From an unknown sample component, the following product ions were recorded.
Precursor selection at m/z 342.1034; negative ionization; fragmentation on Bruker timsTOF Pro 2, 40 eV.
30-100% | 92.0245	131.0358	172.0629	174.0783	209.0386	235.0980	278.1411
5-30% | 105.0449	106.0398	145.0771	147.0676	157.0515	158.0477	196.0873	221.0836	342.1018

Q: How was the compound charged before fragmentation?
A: [M-H]-
Q: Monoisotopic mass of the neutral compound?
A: 343.1103
Q: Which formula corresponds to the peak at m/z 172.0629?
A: C8H6N5-
Q: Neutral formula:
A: C16H17N5O2S
Q: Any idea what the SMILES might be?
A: Cc1ccc(C)c(S(=O)(=O)Nc2nccc(-c3cnn(C)c3)n2)c1
Q: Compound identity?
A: 2,5-dimethyl-N-[4-(1-methyl-1H-pyrazol-4-yl)pyrimidin-2-yl]benzene-1-sulfonamide
